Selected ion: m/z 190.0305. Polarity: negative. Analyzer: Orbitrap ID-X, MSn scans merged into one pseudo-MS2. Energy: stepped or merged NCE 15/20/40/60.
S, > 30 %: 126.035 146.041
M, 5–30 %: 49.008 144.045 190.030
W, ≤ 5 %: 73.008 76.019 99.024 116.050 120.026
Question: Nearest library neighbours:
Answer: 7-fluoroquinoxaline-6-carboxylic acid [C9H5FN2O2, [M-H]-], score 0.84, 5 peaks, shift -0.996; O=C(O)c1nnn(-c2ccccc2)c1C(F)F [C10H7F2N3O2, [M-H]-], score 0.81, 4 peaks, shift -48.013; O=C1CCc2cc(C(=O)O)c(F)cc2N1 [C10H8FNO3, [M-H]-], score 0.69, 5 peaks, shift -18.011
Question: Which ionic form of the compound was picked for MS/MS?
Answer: [M-H]-
Question: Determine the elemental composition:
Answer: C10H6FNO2
Question: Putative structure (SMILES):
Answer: O=C(O)c1cc(F)cc2ccncc12
